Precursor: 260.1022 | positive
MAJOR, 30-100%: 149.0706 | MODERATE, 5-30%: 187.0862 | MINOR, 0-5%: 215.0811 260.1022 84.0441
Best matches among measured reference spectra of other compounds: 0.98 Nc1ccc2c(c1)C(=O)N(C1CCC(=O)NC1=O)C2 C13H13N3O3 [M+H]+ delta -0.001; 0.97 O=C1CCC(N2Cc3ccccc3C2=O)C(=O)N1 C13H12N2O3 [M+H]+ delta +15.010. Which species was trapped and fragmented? [M+H]+. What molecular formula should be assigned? C13H13N3O3. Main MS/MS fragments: 215.0811 C12H11N2O2+; 187.0862 C11H11N2O+; 149.0706 C8H9N2O+. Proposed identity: Lenalidomide. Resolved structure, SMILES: Nc1cccc2c1CN(C1CCC(=O)NC1=O)C2=O. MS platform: Orbitrap ID-X. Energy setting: NCE 20%.
